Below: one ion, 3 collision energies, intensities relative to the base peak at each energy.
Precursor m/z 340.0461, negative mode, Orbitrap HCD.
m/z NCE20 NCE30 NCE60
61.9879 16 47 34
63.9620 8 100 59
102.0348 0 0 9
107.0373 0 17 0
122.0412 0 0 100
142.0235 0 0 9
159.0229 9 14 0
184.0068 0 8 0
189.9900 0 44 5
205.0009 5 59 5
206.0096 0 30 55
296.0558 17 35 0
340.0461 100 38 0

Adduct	[M-H]-
Fragments	296.0558 C14H12F2NO2S-; 206.0096 C7H6F2NO2S-; 205.0009 C7H5F2NO2S-; 189.9900 C7H4F2O2S-; 63.9620 O2S-
Formula	C15H13F2NO4S
Smiles	O=C(O)c1cccc(CNS(=O)(=O)c2ccc(C(F)F)cc2)c1
